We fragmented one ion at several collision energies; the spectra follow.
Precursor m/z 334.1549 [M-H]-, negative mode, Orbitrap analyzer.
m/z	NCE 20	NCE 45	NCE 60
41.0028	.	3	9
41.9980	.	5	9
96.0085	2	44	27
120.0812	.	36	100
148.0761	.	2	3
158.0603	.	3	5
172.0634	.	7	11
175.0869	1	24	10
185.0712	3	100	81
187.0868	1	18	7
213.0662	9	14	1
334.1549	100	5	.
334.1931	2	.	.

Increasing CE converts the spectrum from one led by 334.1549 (C20H20N3O2-) to one led by 120.0812 (C8H10N-).
fragments: 213.0662 C12H9N2O2-, 187.0868 C11H11N2O-, 185.0712 C11H9N2O-, 175.0869 C10H11N2O-, 172.0634 C10H8N2O-, 120.0812 C8H10N-
formula: C20H21N3O2
name: N-(3,4-DIMETHYLPHENYL)-2-[3-(4-METHYLPHENYL)-5-OXO-2,5-DIHYDRO-1H-PYRAZOL-1-YL]ACETAMIDE
smiles: Cc1ccc(-c2cc(=O)n(CC(=O)Nc3ccc(C)c(C)c3)[nH]2)cc1
